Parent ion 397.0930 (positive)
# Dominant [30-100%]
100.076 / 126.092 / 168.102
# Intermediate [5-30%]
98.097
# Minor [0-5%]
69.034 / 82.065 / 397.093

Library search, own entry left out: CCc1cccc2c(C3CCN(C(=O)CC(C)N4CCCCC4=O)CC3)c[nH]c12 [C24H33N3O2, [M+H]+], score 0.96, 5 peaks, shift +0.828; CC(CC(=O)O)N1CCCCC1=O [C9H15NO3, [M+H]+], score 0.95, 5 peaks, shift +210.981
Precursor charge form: [M+H]+
Formula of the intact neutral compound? C18H22BrFN2O2
Report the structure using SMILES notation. CC(CC(=O)N1CCc2c(Br)ccc(F)c2C1)N1CCCCC1=O
Instrument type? Bruker timsTOF Pro 2
Collision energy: stepped 20/40/60 eV
CCS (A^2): 185.6
